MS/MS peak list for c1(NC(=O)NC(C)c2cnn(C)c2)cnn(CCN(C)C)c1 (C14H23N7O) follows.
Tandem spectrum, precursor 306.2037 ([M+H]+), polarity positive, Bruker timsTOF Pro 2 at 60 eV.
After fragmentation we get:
**MAJOR, over 30%** 109.0773 [C6H9N2+]
**MODERATE, 5 to 30%** 72.0824 [C4H10N+]; 82.0664; 83.0617 [C4H7N2+]
**MINOR, up to 5%** 70.0664 [C4H8N+]; 80.0507 [C5H6N+]; 81.0457 [C4H5N2+]; 94.0532 [C5H6N2+]
